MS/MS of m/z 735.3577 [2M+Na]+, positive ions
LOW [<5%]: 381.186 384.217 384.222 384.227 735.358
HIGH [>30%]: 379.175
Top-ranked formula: C19H24N4O3. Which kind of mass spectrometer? Bruker timsTOF Pro 2. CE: 20/40/60 eV combined. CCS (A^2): 264.8.
